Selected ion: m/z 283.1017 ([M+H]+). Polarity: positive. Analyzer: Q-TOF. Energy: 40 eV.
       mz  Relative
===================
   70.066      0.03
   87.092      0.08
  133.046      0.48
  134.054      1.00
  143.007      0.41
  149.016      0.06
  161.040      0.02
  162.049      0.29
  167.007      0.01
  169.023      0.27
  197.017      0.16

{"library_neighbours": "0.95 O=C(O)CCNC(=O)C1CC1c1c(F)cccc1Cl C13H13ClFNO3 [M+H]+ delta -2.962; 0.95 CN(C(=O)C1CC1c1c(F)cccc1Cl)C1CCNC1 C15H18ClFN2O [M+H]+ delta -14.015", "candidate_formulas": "C10H18O9 (-2.3 ppm), C14H16ClFN2O (+3.2 ppm), C14H18O4S (+6.5 ppm); 31 CHNOPSFCl formulas within 10 ppm", "formula": "C14H16ClFN2O", "smiles": "NC1CCN(C(=O)C2CC2c2c(F)cccc2Cl)C1"}
